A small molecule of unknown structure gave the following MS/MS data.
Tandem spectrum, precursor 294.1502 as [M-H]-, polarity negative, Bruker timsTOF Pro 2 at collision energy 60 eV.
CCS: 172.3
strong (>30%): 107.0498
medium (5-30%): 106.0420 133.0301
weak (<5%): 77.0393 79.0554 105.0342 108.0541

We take [M-H]-, so the intact neutral weighs 294.1502 + 1.0073 = 295.1575 Da.
Elemental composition C19H21NO2 (+0.8 ppm, RDBE 10), picked from 20 formulas within 10 ppm.
Fragment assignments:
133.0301 C8H5O2-, loss of C11H15N
107.0498 C7H7O-, loss of C12H13NO
106.0420 C7H6O-, loss of C12H14NO
77.0393 C6H5-, loss of C13H15NO2
Substructure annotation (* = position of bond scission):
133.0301 *C(=O)Cc1ccccc1O
107.0498 *Cc1ccccc1O
106.0420 *Cc1ccccc1O
Confirmed: Cc1ccccc1C1(CNC(=O)Cc2ccccc2O)CC1 (C19H21NO2).
